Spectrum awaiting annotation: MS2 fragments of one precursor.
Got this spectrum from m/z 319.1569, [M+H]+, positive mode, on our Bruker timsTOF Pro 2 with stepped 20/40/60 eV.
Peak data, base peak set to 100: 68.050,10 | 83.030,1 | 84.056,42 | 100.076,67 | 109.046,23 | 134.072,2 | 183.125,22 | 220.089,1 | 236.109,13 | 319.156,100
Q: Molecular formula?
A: C16H19FN4O2
Q: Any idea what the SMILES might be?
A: COC1CC(c2nncn2C)N(C(=O)Cc2ccccc2F)C1
